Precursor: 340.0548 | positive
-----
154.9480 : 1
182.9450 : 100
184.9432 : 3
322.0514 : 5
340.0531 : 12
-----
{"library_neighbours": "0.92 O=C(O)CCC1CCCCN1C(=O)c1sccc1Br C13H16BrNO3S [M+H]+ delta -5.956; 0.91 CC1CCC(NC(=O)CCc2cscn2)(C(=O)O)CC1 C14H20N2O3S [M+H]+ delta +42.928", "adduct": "[M+H]+", "formula": "C15H18BrNO3", "fragments": "182.9450 C7H4BrO+", "rdbe": "7", "smiles": "O=C(O)CCC1CCCCN1C(=O)c1ccccc1Br", "instrument": "Bruker timsTOF Pro 2", "collision_energy": "20 eV", "ccs": "163.0"}
